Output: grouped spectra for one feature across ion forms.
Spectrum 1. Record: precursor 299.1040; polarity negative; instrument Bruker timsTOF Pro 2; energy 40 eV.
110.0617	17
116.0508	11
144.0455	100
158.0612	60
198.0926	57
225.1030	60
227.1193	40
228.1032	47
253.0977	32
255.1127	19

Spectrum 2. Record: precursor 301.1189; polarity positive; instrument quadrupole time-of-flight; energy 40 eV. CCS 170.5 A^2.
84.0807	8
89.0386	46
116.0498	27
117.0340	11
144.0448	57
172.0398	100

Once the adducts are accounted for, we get 300.1113 from 299.1040 as [M-H]-; 300.1116 from 301.1189 as [M+H]+.
Q: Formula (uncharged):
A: C16H16N2O4
Q: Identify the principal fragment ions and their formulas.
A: from the [M+H]+ precursor, 172.0398 C10H6NO2+; 144.0448 C9H6NO+; 117.0340 C8H5O+; 116.0498 C8H6N+; 89.0386 C7H5+
Q: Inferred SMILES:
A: O=C(O)C1CCCCN1C(=O)c1cccc(-c2cnco2)c1
